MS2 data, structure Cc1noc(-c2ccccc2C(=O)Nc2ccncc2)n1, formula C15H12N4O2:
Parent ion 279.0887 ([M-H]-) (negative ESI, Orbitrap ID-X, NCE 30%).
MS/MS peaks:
41.9981 674 CNO-
65.9980 100 C3NO-
117.0454 69 C7H5N2-
118.0294 433 C7H4NO-
119.0246 444 C6H3N2O-
132.0562 60
141.0454 86 C9H5N2-
146.0243 162
159.0558 352 C9H7N2O-
177.0663 317
238.0617 261
279.0883 999 C15H11N4O2-
